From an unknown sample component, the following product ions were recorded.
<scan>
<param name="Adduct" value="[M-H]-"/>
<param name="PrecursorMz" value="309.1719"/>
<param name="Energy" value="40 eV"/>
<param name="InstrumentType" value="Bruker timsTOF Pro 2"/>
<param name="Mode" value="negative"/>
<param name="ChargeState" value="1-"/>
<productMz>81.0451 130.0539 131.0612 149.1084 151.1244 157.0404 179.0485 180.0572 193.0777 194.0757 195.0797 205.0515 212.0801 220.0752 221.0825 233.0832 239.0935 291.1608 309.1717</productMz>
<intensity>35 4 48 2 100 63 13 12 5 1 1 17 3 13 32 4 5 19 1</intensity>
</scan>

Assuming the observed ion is [M-H]-, M is 309.1719 + 1.0073 = 310.1792 Da.
Within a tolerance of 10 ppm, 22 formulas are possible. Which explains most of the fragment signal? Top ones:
C18H22N4O -0.6 ppm, 95%
C8H20F2N10O +0.7 ppm, 70%
C11H19FN10 +4.4 ppm, 92%
C16H27N2O2P -5.9 ppm, 75%
The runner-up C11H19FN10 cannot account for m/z 291.1608, which C18H22N4O explains as C18H19N4-.
Highest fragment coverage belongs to C18H22N4O, which deviates by -0.6 ppm and has RDBE 10.
Taking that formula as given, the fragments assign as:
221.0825 C13H9N4-, loss of C5H12O
157.0404 C9H5N2O-, loss of C9H16N2
151.1244 C9H15N2-, loss of C9H6N2O
131.0612 C8H7N2-, loss of C10H14N2O
81.0451 C4H5N2-, loss of C14H16N2O
Product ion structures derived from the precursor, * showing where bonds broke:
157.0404 *C(=O)Nc1ccccc1CC#N
151.1244 *c1cnn(C(CC)CC)c1C
131.0612 *Nc1ccccc1CC#N
81.0451 *c1cnn(*)c1C
Formula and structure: C18H22N4O; CCC(CC)n1ncc(C(=O)Nc2ccccc2CC#N)c1C
